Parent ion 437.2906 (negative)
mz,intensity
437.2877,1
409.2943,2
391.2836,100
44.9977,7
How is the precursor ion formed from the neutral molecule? [M+HCOO]-
exact_mass_neutral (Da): 392.2927
Formulas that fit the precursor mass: C24H40O4 (-0.7 ppm), C18H41N4O3P (+2.0 ppm), C17H40N6O2S (-2.4 ppm), C21H41FO5 (-3.6 ppm); 10 CHNOPSFCl formulas within 5 ppm
Molecular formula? C24H40O4
Annotated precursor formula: C25H41O6-
Biosynthesis-based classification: Terpenoids > Steroids
Candidate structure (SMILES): CC(CCC(=O)O)C1CCC2C3C(O)CC4CC(O)CCC4(C)C3CCC12C
Producer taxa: Homo sapiens
Instrument: Orbitrap ID-X
Which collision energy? NCE 20%
